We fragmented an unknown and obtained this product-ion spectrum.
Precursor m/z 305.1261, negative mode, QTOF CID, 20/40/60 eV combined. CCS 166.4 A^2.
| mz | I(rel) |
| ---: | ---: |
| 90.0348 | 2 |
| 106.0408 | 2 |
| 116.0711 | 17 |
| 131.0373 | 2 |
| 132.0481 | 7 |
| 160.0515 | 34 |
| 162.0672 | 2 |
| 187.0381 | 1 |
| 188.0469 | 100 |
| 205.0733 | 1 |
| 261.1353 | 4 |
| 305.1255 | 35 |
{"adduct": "[M-H]-", "neutral_mass": "306.1328", "precursor_ion": "C14H17N4O4-", "formula": "C14H18N4O4", "smiles": "O=C(Cc1c(C)[nH]c2ccnn2c1=O)NC(C(=O)O)C(C)C"}
